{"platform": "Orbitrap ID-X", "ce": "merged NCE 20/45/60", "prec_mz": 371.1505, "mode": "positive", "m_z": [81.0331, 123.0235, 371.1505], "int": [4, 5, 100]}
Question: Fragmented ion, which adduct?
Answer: [M+Na]+
Question: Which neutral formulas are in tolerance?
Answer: C14H28ClF3N2S (-0.3 ppm), C17H24N4O2S (-2.1 ppm), C19H25ClN2O2 (+2.4 ppm), C15H18F2N8 (-2.8 ppm), C15H23F3N4S (+5.0 ppm); 30 CHNOPSFCl formulas within 5 ppm
Question: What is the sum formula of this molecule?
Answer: C17H24N4O2S
Question: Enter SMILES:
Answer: CCCCS(=O)(=O)NCCn1nc(-c2ccccn2)cc1C1CC1
